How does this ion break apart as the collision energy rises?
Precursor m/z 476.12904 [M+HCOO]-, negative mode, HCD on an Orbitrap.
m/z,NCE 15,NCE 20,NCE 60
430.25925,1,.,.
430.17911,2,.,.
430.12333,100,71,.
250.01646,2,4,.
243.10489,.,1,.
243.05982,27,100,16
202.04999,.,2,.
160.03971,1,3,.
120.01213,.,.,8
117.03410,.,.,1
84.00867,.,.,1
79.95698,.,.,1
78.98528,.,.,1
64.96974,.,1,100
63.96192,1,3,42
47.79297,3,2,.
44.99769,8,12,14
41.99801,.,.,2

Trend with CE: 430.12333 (C21H21FN3O4S-) dominant early, 64.96974 (HO2S-) dominant late.
Note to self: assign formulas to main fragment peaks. 430.12333 C21H21FN3O4S-; 64.96974 HO2S-; 63.96192 O2S-. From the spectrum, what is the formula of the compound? C21H22FN3O4S. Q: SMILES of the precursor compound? O=C(NCCS(=O)(=O)N1CCN(c2ccccc2F)CC1)c1cc2ccccc2o1.
